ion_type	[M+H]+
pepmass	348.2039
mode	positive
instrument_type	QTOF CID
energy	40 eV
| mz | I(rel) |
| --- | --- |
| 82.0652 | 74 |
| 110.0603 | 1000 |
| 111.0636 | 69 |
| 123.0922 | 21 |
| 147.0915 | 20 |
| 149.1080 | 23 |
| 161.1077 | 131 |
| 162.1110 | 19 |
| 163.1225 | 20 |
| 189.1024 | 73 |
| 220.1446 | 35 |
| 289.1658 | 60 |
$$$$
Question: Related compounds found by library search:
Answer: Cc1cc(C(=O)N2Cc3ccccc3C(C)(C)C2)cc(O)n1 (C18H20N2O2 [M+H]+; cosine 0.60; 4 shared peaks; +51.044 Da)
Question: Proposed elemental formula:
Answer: C17H25N5O3
Question: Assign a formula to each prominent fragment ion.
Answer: 289.1658 C15H21N4O2+, 220.1446 C12H18N3O+, 189.1024 C11H13N2O+, 161.1077 C10H13N2+, 110.0603 C6H8NO+, 82.0652 C5H8N+
Question: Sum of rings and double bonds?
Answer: 8
Question: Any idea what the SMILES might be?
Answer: n1(C)nc(C)c(C2C(CN3C(=O)NC(C)(C)C3=O)CC(=O)N2C)c1C
